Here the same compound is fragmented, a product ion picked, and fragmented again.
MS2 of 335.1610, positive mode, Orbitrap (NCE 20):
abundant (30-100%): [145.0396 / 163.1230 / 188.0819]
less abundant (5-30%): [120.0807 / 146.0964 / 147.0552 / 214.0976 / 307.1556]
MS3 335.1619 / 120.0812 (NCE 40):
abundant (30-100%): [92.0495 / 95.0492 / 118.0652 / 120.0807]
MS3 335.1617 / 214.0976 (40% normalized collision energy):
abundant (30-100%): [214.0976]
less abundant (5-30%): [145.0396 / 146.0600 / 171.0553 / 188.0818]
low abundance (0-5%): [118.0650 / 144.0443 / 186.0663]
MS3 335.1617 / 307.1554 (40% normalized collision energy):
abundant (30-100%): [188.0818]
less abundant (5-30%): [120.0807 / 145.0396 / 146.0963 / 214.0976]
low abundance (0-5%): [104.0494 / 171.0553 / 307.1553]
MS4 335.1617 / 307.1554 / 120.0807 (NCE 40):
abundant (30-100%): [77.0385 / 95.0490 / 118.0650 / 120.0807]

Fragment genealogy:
C18H19N6O+, minus C10H9N5O gives C8H10N+
C18H19N6O+, minus N2 gives C18H19N4O+, minus C10H9N3O gives C8H10N+
1. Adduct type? [M+H]+
2. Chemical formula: C18H18N6O
3. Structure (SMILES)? c1ccccc1N1CCN(C(=O)c2ccccc2-n2cnnn2)CC1
